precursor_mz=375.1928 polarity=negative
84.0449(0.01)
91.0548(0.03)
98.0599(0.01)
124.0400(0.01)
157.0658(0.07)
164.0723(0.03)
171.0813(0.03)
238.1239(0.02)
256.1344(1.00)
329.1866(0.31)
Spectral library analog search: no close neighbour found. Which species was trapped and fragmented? [M+HCOO]-. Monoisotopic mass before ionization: 330.1943. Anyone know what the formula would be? C19H26N2O3. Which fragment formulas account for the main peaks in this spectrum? 329.1866 C19H25N2O3-; 256.1344 C16H18NO2-; 171.0813 C12H11O-; 157.0658 C11H9O-. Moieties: amide; alcohol; benzene ring; piperidine. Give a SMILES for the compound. CNC(=O)CC1(O)CCCN(C(=O)CCC=Cc2ccccc2)C1. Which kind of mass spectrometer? Bruker timsTOF Pro 2. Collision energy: 20/40/60 eV combined. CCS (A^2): 204.2.
